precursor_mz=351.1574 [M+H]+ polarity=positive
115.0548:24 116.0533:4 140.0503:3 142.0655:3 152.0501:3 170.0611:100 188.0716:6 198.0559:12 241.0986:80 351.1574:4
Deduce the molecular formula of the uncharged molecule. C18H18N6O2. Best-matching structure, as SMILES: CC(NC(=O)c1cc(Oc2ccccc2)ccn1)c1nnnn1C1CC1. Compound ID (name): N-[1-(1-cyclopropyl-1H-1,2,3,4-tetrazol-5-yl)ethyl]-4-phenoxypyridine-2-carboxamide. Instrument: Bruker timsTOF Pro 2. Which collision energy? stepped 20/40/60 eV. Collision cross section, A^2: 186.7.
